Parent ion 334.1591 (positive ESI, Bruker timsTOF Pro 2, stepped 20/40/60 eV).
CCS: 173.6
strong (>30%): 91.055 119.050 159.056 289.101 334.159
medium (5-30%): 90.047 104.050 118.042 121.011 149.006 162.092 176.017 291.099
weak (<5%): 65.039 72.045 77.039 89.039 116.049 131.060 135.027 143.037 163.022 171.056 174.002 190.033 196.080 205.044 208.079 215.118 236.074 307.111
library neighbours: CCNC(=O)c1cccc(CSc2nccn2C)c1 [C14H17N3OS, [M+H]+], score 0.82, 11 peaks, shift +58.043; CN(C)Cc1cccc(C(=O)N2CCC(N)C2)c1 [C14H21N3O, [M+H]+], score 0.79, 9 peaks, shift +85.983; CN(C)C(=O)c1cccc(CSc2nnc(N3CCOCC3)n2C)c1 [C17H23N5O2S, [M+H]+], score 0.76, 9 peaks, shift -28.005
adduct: [M+H]+
neutral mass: 333.1511
candidate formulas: C10H23N9S2 (+0.1 ppm), C17H23N3O2S (+2.2 ppm), C15H28NO3PS (-2.8 ppm), C14H22ClF2N5 (-4.1 ppm); 47 CHNOPSFCl formulas within 10 ppm
formula: C17H23N3O2S
fragments: 289.101 C15H17N2O2S+; 162.092 C10H12NO+; 149.006 C8H5OS+; 119.050 C8H7O+; 91.055 C7H7+
rdbe: 8
name: 3-({[(3-tert-butyl-1,2,4-oxadiazol-5-yl)methyl]sulfanyl}methyl)-N,N-dimethylbenzamide
smiles: C(=O)(c1cccc(CSCc2nc(C(C)(C)C)no2)c1)N(C)C
